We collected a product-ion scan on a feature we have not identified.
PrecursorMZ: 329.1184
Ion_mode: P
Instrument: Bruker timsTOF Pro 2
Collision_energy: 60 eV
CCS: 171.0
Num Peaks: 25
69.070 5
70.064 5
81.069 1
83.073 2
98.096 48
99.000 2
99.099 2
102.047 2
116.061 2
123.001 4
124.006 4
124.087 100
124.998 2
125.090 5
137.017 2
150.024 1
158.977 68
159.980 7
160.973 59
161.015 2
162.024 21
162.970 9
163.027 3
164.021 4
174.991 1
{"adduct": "[M+H]+", "formula": "C16H22Cl2N2O", "smiles": "CC1CC(N)CCN1C(=O)CCCc1ccc(Cl)c(Cl)c1"}
